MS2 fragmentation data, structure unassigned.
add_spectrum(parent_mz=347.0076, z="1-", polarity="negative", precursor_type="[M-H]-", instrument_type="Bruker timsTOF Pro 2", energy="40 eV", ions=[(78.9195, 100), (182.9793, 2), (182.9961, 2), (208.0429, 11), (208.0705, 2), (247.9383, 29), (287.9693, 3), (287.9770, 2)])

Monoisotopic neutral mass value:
348.0143
Ion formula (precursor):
C12H16BrN2O3S-
What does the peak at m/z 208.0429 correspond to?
C10H10NO2S-
What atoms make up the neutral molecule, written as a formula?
C12H17BrN2O3S
Structural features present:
amide; sulfonamide; benzene ring; aryl bromide
What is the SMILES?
Cc1ccc(S(=O)(=O)NC(C)(C)CC(N)=O)c(Br)c1
What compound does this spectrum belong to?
3-(2-bromo-4-methylbenzenesulfonamido)-3-methylbutanamide
